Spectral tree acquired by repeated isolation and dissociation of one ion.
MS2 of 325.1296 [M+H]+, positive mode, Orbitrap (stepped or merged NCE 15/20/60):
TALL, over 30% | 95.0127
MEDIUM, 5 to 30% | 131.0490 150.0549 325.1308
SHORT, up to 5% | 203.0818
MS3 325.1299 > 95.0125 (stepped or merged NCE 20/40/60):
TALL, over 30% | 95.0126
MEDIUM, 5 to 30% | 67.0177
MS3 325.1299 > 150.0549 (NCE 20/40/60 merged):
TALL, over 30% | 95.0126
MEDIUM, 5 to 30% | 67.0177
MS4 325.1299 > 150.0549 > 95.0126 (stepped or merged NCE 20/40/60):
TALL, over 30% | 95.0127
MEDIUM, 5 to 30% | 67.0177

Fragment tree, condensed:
C17H17N4O3+ -(C12H14N4O)-> C5H3O2+
C17H17N4O3+ -(C9H9N3O)-> C8H8NO2+ -(C3H5N)-> C5H3O2+
Formula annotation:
C17H16N4O3
Suggested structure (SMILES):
O=C(c1ccoc1)N1CC(n2cc(COc3ccccc3)nn2)C1
